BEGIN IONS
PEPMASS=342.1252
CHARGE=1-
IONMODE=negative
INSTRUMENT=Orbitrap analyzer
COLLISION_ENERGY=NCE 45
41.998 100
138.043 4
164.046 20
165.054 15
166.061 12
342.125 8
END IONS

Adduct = [M-H]-
Candidate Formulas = C13H19ClFN7O (+0.3 ppm), C18H18FN3O3 (-2.2 ppm), C12H26ClN3O4S (-2.3 ppm); 32 CHNOPSFCl formulas within 5 ppm
Formula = C18H18FN3O3
Fragments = 165.054 C7H7N3O2-; 164.046 C7H6N3O2-; 41.998 CNO-
Diagnostic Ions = 41.998 = cyanate
Smiles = O=C(C(c1ccc(F)cc1)C1CC1)N1CCc2c([nH]c(=O)[nH]c2=O)C1
